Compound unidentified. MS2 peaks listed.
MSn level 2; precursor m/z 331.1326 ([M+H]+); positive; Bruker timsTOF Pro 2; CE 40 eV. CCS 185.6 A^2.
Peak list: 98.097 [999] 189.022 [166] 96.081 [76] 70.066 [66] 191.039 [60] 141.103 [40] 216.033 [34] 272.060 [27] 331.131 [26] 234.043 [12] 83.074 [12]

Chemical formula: C17H19ClN4O. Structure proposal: CN1CCC(NC(=O)c2ccnc(-c3ccc(Cl)cc3)n2)CC1.
